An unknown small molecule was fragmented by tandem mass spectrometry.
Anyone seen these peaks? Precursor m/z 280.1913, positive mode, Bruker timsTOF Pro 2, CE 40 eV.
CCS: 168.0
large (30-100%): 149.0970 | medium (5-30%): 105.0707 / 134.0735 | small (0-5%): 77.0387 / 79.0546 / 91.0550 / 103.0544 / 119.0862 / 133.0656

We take [M+H]+, so the intact neutral weighs 280.1913 - 1.0073 = 279.1840 Da.
Tolerance 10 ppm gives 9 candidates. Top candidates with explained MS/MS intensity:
C9H25N7OS -0.4 ppm, 0%
C13H26FNO4 -2.0 ppm, 0%
C16H25NO3 +2.1 ppm, 99%
C14H22FN5 -6.8 ppm, 17%
C9H22FN7O2 +7.6 ppm, 81%
best_formula=C16H25NO3 ppm_error=+2.1 rdbe=5
Taking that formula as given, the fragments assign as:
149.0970 C10H13O+, loss of C6H13NO2
134.0735 C9H10O+, loss of C7H16NO2
133.0656 C9H9O+, loss of C7H17NO2
105.0707 C8H9+, loss of C8H17NO3
91.0550 C7H7+, loss of C9H19NO3; benzyl/tropylium
Which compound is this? [(2S,4S)-4-methoxy-1-[(4-methoxy-3,5-dimethylphenyl)methyl]pyrrolidin-2-yl]methanol, C16H25NO3, SMILES C1C(OC)CC(CO)N1Cc1cc(C)c(OC)c(C)c1.
